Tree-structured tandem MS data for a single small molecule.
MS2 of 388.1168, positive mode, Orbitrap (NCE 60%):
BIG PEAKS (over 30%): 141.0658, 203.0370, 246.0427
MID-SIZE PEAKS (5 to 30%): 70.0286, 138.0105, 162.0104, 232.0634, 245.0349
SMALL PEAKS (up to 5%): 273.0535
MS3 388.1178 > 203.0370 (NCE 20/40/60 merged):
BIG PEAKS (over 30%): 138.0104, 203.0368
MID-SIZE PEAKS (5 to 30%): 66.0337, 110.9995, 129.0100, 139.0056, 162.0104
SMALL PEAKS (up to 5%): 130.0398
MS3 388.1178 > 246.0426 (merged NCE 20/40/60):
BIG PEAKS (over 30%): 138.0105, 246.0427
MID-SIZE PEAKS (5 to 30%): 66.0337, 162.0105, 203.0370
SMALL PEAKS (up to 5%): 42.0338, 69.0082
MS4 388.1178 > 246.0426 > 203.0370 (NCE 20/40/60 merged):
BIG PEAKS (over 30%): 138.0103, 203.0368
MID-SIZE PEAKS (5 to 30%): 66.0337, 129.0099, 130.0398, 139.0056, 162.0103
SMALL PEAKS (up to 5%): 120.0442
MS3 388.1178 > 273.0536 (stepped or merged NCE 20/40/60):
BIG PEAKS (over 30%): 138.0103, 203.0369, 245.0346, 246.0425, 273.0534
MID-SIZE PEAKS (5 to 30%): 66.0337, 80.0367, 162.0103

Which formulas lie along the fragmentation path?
C18H19ClN5O3+ -(C5H9NO2)-> C13H10ClN4O+
Q: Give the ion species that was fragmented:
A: [M+H]+
Q: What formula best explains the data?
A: C18H18ClN5O3
Q: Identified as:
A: 5-(3-CHLOROPHENYL)-7-METHYL-2-[2-(MORPHOLIN-4-YL)-2-OXOETHYL]-2H,3H-[1,2,4]TRIAZOLO[4,3-C]PYRIMIDIN-3-ONE
Q: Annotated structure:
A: c1(C)cc2nn(CC(=O)N3CCOCC3)c(=O)n2c(-c2cccc(Cl)c2)n1
